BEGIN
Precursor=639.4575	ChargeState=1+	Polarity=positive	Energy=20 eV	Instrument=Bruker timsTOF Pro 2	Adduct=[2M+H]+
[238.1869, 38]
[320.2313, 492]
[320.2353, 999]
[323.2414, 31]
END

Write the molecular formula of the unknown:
C18H29N3O2
Note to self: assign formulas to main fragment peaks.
320.2313 C18H30N3O2+
